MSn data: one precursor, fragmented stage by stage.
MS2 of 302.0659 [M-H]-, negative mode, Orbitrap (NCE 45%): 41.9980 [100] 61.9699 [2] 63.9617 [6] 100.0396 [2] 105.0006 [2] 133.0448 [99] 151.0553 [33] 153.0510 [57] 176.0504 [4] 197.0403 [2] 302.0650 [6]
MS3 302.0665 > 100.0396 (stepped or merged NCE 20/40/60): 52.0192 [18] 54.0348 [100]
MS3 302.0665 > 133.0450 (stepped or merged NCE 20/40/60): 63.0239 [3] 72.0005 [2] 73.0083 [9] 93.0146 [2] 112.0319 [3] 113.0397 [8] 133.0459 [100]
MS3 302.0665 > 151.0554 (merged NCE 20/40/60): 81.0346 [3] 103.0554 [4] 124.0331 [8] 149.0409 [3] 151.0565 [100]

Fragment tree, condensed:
C13H14F2NO3S- -(C4H8FNO3S)-> C9H6F-
- Give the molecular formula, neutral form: C13H15F2NO3S
- Proposed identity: 5-Cyclopropyl-2,4-difluoro-N-(propylsulfonyl)benzamide
- Candidate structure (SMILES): CCCS(=O)(=O)NC(=O)c1cc(C2CC2)c(F)cc1F
